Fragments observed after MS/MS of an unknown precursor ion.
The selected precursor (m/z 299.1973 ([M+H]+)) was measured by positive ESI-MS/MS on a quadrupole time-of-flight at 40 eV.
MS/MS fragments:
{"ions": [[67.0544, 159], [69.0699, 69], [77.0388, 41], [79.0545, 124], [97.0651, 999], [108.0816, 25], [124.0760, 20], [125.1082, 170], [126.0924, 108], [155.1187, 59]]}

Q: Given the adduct [M+H]+, what is the neutral mass? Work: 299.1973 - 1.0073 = 298.1900 Da.
Of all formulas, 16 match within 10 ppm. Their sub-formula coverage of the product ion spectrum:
C16H22N6 -1.9 ppm, 33%
C15H26N2O4 +2.6 ppm, 100%
C13H23FN6O -5.7 ppm, 100%
Coverage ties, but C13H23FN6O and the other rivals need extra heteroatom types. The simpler C15H26N2O4 is right (+2.6 ppm; RDBE 4).
Given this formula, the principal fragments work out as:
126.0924 C7H12NO+, loss of C8H15NO3
125.1082 C7H13N2+, loss of C8H14O4
97.0651 C6H9O+, loss of C9H18N2O3
79.0545 C6H7+, loss of C9H20N2O4
67.0544 C5H7+, loss of C10H20N2O4
Observed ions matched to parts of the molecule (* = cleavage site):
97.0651 *CC1(*)CCOCC1
Best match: C1(COC)(C(=O)N2CCCC(CC(N)=O)C2)CCOCC1 [C15H26N2O4]
